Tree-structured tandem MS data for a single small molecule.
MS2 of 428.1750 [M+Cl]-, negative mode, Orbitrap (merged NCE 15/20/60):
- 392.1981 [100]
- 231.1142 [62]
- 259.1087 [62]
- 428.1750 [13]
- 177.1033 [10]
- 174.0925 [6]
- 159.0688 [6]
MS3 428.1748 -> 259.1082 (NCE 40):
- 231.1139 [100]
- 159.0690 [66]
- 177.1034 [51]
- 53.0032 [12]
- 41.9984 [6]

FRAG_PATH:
C23H27ClN3O3- -(C9H12ClN)-> C14H15N2O3-
Deduce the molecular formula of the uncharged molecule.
C23H27N3O3
What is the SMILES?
CCc1ccccc1N1CC(C(=O)Nc2ccc(CC(=O)N(C)C)cc2)CC1=O
